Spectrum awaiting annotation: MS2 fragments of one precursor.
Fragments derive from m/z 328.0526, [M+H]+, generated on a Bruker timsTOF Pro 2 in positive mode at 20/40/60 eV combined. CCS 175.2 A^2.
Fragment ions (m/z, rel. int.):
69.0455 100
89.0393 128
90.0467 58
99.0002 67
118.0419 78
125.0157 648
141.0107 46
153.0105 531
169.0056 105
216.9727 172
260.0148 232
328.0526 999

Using [M+H]+, the arithmetic 328.0526 - 1.0073 gives 327.0453 Da for M.
Against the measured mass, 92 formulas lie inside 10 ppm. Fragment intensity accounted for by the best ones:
C13H12Cl2FN5 -0.2 ppm, 100%
C8H11F2N5O5S +1.3 ppm, 100%
C11H13N5O3S2 -2.0 ppm, 100%
C13H14ClN3O3S +2.7 ppm, 100%
Coverage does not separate C13H14ClN3O3S from C13H12Cl2FN5; the formula is C13H14ClN3O3S (+2.7 ppm, RDBE 8).
Fragment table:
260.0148 C10H11ClNO3S+, loss of C3H4N2
216.9727 C8H6ClO3S+, loss of C5H9N3
153.0105 C8H6ClO+, loss of C5H9N3O2S
125.0157 C7H6Cl+, loss of C6H9N3O3S; chlorobenzyl
89.0393 C7H5+, loss of C6H10ClN3O3S
Substructure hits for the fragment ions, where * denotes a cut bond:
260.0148 *CCNS(=O)(=O)c1cc(Cl)cc2c1OCC2
216.9727 *S(=O)(=O)c1cc(Cl)cc2c1OCC2
153.0105 *c1cc(Cl)cc2c1OCC2
Candidate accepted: N(CCn1ccnc1)S(=O)(=O)c1cc(Cl)cc2c1OCC2, C13H14ClN3O3S.
